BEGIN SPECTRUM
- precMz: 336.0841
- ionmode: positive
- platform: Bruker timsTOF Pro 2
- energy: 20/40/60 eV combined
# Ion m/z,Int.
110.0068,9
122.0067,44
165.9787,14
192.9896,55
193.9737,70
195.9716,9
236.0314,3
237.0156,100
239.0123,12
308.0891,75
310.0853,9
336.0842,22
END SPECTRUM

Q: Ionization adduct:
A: [M+H]+
Q: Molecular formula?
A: C15H17N3O2S2
Q: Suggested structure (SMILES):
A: CC(C)C1C(=O)NCCN1C(=O)c1csc(-c2cccs2)n1
